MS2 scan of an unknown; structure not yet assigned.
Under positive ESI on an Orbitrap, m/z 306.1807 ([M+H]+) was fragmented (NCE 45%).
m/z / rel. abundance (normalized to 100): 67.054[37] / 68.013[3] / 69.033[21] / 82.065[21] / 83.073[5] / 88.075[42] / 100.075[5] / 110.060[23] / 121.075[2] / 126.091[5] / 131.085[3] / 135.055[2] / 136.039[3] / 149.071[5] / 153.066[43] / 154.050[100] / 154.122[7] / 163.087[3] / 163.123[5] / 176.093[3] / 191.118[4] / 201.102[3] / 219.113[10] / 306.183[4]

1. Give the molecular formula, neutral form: C16H23N3O3
2. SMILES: O=C(NCC1(N2CCOCC2)CCC1)c1cc(C2CC2)on1
